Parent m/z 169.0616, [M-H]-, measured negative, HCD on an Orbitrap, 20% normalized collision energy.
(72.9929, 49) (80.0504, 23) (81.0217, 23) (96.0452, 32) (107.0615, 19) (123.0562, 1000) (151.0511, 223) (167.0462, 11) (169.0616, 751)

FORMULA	C7H10N2O3
FRAGMENTS	151.0511 C7H7N2O2-, 123.0562 C6H7N2O-, 96.0452 C5H6NO-, 72.9929 C2HO3-
NAME	2-hydroxy-3-(1-methyl-1H-pyrazol-4-yl)propanoic acid
SMILES	OC(Cc1cnn(C)c1)C(=O)O
